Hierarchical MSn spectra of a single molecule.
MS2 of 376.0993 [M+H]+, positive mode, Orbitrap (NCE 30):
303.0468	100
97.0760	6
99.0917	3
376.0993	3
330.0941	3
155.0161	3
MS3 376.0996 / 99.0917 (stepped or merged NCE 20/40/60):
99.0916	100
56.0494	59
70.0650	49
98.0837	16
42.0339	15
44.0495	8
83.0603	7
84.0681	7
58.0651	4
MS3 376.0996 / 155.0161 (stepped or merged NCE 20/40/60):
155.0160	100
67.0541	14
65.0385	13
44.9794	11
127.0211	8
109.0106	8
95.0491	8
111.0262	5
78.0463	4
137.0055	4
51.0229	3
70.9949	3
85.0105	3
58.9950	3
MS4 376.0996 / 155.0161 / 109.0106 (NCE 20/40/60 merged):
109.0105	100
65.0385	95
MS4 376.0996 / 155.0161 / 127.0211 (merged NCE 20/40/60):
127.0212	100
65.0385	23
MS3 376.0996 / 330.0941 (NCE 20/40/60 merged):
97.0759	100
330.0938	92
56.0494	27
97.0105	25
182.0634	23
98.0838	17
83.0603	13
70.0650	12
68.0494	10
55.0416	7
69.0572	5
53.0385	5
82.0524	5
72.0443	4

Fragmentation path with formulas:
C14H22N3O5S2+, minus C9H11NO5S2 gives C5H11N2+
C14H22N3O5S2+, minus CH2O2 gives C13H20N3O3S2+
- Predicted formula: C14H21N3O5S2
- Structure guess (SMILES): CCNC(=O)CN1CCN(S(=O)(=O)c2cc(C(=O)O)sc2C)CC1
